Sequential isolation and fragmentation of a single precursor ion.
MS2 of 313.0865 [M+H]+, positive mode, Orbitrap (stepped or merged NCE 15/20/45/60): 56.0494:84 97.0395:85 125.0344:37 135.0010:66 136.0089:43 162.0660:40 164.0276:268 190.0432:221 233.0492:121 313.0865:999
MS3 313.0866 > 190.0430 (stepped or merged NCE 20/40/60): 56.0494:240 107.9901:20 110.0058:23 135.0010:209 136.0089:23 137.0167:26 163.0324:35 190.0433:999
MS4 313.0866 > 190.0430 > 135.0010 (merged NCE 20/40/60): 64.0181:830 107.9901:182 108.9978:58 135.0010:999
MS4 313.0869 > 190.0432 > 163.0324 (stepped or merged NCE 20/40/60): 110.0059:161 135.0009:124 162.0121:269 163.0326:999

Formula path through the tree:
C14H13N6OS+ -(C5H5N3O)-> C9H8N3S+ -(C3H5N)-> C6H3N2S+
C14H13N6OS+ -(C5H5N3O)-> C9H8N3S+ -(CHN)-> C8H7N2S+
1. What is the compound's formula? C14H12N6OS
2. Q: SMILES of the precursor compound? O=C(NC1CN(c2ncnc3ccsc23)C1)c1cnccn1
